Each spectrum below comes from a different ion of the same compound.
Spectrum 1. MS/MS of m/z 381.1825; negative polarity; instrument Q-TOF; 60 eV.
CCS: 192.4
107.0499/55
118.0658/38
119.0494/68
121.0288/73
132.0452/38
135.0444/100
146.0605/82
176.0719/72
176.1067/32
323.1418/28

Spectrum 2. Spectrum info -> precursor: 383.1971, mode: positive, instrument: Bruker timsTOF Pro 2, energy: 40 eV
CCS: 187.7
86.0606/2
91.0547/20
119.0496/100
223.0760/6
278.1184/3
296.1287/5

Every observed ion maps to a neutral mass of 382.1898 from 381.1825 as [M-H]-, 382.1898 from 383.1971 as [M+H]+.
{"formula": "C22H26N2O4", "fragments": "from the [M+H]+ precursor, 296.1287 C18H18NO3+, 223.0760 C15H11O2+, 119.0496 C8H7O+, 91.0547 C7H7+", "smiles": "C1(c2cccc(O)c2)CN(C(=O)c2cccc(CN3CCOCC3)c2)CCO1", "name": "3-(4-{3-[(morpholin-4-yl)methyl]benzoyl}morpholin-2-yl)phenol"}
